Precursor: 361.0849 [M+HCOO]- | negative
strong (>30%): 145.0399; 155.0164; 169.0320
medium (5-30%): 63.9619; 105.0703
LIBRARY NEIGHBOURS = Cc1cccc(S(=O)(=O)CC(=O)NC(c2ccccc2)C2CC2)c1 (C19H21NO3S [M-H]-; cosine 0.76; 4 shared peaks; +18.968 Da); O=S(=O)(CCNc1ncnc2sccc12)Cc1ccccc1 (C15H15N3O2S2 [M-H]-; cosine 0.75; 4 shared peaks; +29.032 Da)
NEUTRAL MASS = 316.0882
FORMULA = C16H16N2O3S
PRECURSOR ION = C17H17N2O5S-
FRAGMENTS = 169.0320 C8H9O2S-, 155.0164 C7H7O2S-, 145.0399 C8H5N2O-, 105.0703 C8H9-, 63.9619 O2S-
RDBE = 10
INSTRUMENT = Orbitrap ID-X
COLLISION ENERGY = NCE 45%
